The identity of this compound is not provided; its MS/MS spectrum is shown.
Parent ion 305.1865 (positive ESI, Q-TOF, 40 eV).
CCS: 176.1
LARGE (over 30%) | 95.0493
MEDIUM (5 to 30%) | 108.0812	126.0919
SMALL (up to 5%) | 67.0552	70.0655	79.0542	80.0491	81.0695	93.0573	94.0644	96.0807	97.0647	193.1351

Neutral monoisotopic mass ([M+H]+): 305.1865 - 1.0073 = 304.1792 Da
Of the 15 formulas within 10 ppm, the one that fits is C17H24N2O3 (+1.7 ppm, RDBE 7).
Fragment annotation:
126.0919 C7H12NO+, loss of C10H13NO2
108.0812 C7H10N+, loss of C10H15NO3
96.0807 C6H10N+, loss of C11H15NO3
95.0493 C6H7O+, loss of C11H18N2O2
Fragment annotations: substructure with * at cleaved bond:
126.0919 *CN1CC(O)C2(CC2)C1
108.0812 *CN1CC(*)C2(CC2)C1
96.0807 *C1CN(*)CC12CC2
95.0493 *Cc1ccc(C)o1
Everything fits N-cyclopropyl-2-{7-hydroxy-5-azaspiro[2.4]heptan-5-yl}-N-[(5-methylfuran-2-yl)methyl]acetamide, C17H24N2O3, SMILES Cc1ccc(CN(C(=O)CN2CC(O)C3(CC3)C2)C2CC2)o1.
